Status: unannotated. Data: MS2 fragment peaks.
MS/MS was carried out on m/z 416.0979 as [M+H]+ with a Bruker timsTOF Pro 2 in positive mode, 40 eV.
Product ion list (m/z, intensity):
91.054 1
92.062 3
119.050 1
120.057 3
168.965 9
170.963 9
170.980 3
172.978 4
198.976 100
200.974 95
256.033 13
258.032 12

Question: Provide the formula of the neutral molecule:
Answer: C20H22BrN3O2
Question: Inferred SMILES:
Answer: COc1ccc(Br)cc1CN(C)C(C)c1nnc(-c2ccc(C)cc2)o1
